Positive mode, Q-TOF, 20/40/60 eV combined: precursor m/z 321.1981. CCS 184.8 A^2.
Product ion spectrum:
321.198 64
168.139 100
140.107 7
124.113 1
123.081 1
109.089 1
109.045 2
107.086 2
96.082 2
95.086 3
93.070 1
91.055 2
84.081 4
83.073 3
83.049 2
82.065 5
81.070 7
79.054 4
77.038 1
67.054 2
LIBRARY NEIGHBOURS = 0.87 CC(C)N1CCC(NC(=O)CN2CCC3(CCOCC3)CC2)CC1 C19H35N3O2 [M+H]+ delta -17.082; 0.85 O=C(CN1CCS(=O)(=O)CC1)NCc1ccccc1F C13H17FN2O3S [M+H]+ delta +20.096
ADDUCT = [M+H]+
FORMULA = C18H25FN2O2
PRECURSOR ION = C18H26FN2O2+
GROUPS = amide, tertiary amine, benzene ring, pyrrolidine, aryl fluoride
NAME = N-[(2-fluorophenyl)methyl]-2-[3-(oxan-4-yl)pyrrolidin-1-yl]acetamide
SMILES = c1cccc(F)c1CNC(=O)CN1CCC(C2CCOCC2)C1
